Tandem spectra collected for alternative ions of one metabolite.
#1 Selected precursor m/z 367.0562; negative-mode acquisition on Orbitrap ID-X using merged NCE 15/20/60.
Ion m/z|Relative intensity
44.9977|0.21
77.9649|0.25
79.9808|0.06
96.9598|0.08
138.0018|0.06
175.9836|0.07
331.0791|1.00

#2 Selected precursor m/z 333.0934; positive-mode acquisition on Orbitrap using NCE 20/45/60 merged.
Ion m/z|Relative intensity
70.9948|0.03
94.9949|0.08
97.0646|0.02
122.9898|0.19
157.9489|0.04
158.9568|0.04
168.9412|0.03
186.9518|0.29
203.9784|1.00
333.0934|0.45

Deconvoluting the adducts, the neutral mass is 332.0868 from 367.0562 as [M+Cl]-, 332.0861 from 333.0934 as [M+H]+.
Question: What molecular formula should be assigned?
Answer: C13H20N2O4S2
Question: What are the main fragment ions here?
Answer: from the [M+Cl]- precursor, 331.0791 C13H19N2O4S2-; 96.9598 HO4S-; 79.9808 H2NO2S-; 77.9649 NO2S-
Question: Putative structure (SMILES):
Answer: Cc1cc(S(N)(=O)=O)sc1C(=O)N(C)CC1CCCOC1
Question: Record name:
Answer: N,3-dimethyl-N-[(oxan-3-yl)methyl]-5-sulfamoylthiophene-2-carboxamide
